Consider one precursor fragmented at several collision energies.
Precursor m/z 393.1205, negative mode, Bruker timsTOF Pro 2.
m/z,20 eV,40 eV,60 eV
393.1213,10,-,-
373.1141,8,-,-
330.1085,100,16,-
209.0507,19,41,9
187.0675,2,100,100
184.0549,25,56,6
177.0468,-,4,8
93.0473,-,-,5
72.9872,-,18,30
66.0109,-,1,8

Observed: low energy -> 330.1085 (C17H17FN3OS-) base peak; high energy -> 187.0675 (C11H8FN2-) base peak.
Anyone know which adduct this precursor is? [M-H]-. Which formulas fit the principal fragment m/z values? 330.1085 C17H17FN3OS-, 209.0507 C8H9N4OS-, 187.0675 C11H8FN2-, 184.0549 C7H10N3OS-. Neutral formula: C18H20F2N4O2S. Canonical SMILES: C1CCC1(NC(=O)Nc1nnc(C2CCOCC2)s1)c1c(F)cccc1F.
